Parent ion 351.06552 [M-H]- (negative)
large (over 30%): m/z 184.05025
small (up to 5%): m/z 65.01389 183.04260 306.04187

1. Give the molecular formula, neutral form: C18H13ClN4O2
2. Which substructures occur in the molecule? ketone; aniline nitrogen; benzene ring; pyrimidine; aryl chloride
3. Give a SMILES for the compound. NC1=C(c2nc(=O)c3ccccc3[nH]2)C(=O)CN1c1ccc(Cl)cc1
4. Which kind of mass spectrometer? Orbitrap ID-X
5. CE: 45% (normalized)
